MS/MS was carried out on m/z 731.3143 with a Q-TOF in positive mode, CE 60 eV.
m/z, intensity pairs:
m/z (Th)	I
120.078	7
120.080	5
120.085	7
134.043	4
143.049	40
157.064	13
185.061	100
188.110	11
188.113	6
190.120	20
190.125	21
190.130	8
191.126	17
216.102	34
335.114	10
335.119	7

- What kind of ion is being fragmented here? [2M+H]+
- What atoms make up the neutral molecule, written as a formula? C21H20FN3O2
- SMILES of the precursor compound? c1cccc(C2C(C(=O)NCc3cc(C#N)ccc3F)CCC(=O)N2C)c1
